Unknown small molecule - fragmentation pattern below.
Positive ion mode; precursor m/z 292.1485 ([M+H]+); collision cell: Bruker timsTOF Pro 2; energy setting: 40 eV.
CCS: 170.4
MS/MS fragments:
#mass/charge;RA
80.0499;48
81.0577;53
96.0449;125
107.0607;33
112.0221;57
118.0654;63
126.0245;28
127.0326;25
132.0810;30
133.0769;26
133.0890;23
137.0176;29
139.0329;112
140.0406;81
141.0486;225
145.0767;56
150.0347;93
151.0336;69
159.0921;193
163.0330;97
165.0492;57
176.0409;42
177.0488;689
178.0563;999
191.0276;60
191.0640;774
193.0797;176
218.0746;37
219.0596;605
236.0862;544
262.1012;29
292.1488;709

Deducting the [M+H]+ adduct from the precursor gives 292.1485 - 1.0073 = 291.1412 Da.
Considering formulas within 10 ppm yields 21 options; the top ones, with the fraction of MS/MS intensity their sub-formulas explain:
C15H21N3OS +2.4 ppm, 98%
C14H23ClFNO2 +3.7 ppm, 87%
C13H23FNO3P +4.3 ppm, 87%
C8H18FN9S +7.7 ppm, 72%
The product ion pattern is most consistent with C15H21N3OS (mass error +2.4 ppm, RDBE 7).
Fragment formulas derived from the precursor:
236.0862 C11H14N3OS+, loss of C4H8
219.0596 C11H11N2OS+, loss of C4H11N
191.0640 C10H11N2S+, loss of C5H11NO
178.0563 C9H10N2S+, loss of C6H12NO
177.0488 C9H9N2S+, loss of C6H13NO
Formula C15H21N3OS - structure n1c(C2CC2)cn2c(CCC(=O)NC(C)CC)csc12.
